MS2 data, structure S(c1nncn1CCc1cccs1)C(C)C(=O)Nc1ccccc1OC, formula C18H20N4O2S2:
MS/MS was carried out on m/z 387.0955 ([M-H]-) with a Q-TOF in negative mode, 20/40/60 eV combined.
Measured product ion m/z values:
strong, > 30 %	99.998 [C2H2N3S-] 210.016 [C8H8N3S2-] 277.077 [C12H13N4O2S-]
medium, 5–30 %	154.008 [C5H4N3OS-] 189.078
weak, ≤ 5 %	98.990 114.013 [C3H4N3S-] 174.055 178.044 [C8H8N3S-] 387.096 [C18H19N4O2S2-]
